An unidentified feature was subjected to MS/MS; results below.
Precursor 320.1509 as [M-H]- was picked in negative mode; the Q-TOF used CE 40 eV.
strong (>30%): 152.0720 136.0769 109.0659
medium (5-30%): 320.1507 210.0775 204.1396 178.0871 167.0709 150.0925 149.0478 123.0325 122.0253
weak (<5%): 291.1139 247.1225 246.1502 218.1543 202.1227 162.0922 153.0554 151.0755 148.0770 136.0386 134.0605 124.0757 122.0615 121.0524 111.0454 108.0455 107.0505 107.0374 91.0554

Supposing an [M-H]- ion, M works out to 320.1509 + 1.0073 = 321.1582 Da.
Even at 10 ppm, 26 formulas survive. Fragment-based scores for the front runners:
C17H23NO5 +1.7 ppm, 100%
C15H25F2NO2S +2.4 ppm, 97%
C15H20FN5O2 -6.0 ppm, 97%
C10H20FN7O4 +6.5 ppm, 100%
C16H24N3O2P -7.6 ppm, 96%
Coverage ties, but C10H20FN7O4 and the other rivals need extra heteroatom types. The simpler C17H23NO5 is right (+1.7 ppm; RDBE 7).
Diagnostic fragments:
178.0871 C10H12NO2-, loss of C7H10O3
152.0720 C8H10NO2-, loss of C9H12O3
150.0925 C9H12NO-, loss of C8H10O4
149.0478 C8H7NO2-, loss of C9H15O3
136.0769 C8H10NO-, loss of C9H12O4
123.0325 C6H5NO2-, loss of C11H17O3
109.0659 C7H9O-, loss of C10H13NO4
The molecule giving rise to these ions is CCCc1occc1C(=O)NC1CCOC2(C1)CC(C(=O)O)C2 (C17H23NO5).
Record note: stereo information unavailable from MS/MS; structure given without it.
